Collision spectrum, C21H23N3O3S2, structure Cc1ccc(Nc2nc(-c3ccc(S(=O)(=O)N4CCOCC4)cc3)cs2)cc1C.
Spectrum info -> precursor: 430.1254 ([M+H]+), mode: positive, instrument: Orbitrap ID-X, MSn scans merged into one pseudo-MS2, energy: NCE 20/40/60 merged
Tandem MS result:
#1 430.1253 (100) (C21H24N3O3S2+)
#2 280.1030 (84)
#3 279.0953 (30) (C17H15N2S+)
#4 312.0929 (16)
#5 104.0494 (13) (C7H6N+)
#6 91.0542 (8) (C7H7+)
#7 134.0184 (8)
#8 296.0978 (5)
#9 148.0214 (4) (C8H6NS+)
#10 105.0698 (4) (C8H9+)
#11 265.0795 (4) (C16H13N2S+)
#12 121.0106 (4)
#13 90.0463 (3) (C7H6+)
#14 116.0494 (3)
#15 89.0385 (3) (C7H5+)
#16 149.0293 (2) (C8H7NS+)
